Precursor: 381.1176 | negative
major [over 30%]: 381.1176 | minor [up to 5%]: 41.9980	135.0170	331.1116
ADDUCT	[M-H]-
FORMULA	C17H17F3N4O3
FRAGMENTS	135.0170 C4H2F3N2-
SMILES	Cc1c(NC(=O)c2cc(C(F)(F)F)[nH]n2)cccc1C(=O)N1CCOCC1
INSTRUMENT	Orbitrap ID-X
COLLISION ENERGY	20% (normalized)
